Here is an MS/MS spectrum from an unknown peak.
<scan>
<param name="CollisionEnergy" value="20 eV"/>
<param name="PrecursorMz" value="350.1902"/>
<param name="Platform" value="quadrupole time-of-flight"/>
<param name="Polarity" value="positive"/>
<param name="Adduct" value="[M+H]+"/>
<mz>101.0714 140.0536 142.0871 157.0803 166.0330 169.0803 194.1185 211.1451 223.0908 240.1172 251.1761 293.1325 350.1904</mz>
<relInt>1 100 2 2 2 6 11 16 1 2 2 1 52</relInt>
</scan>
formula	C18H27N3O2S
smiles	Cc1cnc(C(C)(C)NC(=O)C2CN(C(=O)C3CCCCC3)C2)s1
name	1-cyclohexanecarbonyl-N-[2-(5-methyl-1,3-thiazol-2-yl)propan-2-yl]azetidine-3-carboxamide
